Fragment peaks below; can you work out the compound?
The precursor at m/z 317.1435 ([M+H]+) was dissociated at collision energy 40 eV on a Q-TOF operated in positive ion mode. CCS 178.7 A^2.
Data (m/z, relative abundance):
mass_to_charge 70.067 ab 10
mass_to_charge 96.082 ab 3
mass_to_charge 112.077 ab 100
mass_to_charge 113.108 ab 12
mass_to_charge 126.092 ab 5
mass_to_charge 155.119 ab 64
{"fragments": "155.119 C8H15N2O+, 126.092 C7H12NO+, 113.108 C6H13N2+, 112.077 C6H10NO+, 70.067 C4H8N+", "formula": "C16H20N4OS", "rdbe": "9", "groups": "amide; tertiary amine; benzene ring; piperidine", "smiles": "CC(=O)NC1CCN(Cc2nnc(-c3ccccc3)s2)CC1"}
